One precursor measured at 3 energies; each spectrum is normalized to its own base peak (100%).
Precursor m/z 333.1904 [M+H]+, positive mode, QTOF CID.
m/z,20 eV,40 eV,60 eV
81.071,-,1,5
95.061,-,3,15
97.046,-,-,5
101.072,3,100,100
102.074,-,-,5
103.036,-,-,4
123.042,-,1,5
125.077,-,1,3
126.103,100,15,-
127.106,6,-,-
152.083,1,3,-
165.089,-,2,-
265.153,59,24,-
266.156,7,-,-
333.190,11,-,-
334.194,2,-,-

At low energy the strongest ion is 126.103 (C6H12N3+), but at high energy 101.072 (C4H9N2O+) outgrows it.
1. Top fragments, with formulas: 265.153 C12H20F3N2O+; 126.103 C6H12N3+; 101.072 C4H9N2O+; 95.061 C5H7N2+
2. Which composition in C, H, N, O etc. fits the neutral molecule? C15H23F3N4O
3. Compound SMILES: n1(CCN(C)C(=O)NC2CCCCC2CC(F)(F)F)cccn1
